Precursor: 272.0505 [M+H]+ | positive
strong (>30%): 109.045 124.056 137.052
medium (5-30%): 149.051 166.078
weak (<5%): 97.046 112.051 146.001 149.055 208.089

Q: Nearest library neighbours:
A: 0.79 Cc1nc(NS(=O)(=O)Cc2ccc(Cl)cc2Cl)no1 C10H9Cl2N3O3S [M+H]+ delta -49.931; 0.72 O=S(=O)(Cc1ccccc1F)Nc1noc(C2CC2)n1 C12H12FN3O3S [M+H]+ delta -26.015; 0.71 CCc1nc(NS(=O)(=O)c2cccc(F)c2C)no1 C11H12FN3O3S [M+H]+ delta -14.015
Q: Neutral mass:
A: 271.0427
Q: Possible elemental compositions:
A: C10H7F6NO (+0.1 ppm), C10H10FN3O3S (+2.0 ppm), C7H15Cl2N5S (+2.6 ppm), C8H15FNO4PS (-4.1 ppm); 35 CHNOPSFCl formulas within 10 ppm
Q: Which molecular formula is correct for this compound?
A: C10H10FN3O3S
Q: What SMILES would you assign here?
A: c1ccc(CS(=O)(=O)Nc2noc(C)n2)cc1F
Q: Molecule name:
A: 1-(3-fluorophenyl)-N-(5-methyl-1,2,4-oxadiazol-3-yl)methanesulfonamide
Q: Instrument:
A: Bruker timsTOF Pro 2
Q: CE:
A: 20 eV
Q: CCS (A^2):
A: 149.2
